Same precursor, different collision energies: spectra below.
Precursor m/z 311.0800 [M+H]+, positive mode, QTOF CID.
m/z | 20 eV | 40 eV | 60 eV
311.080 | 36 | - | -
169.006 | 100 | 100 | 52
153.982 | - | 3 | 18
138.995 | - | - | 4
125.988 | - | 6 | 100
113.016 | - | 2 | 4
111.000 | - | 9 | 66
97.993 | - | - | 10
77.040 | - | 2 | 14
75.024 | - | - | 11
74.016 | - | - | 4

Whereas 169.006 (C8H6ClO2+) is the most intense fragment under gentle conditions, 125.988 (C6H3ClO+) prevails under harsh ones.
Question: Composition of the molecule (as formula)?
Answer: C14H15ClN2O4
Question: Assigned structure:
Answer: C(=O)(c1ccc(Cl)cc1OC)N1CC2(CN(C)C(=O)O2)C1
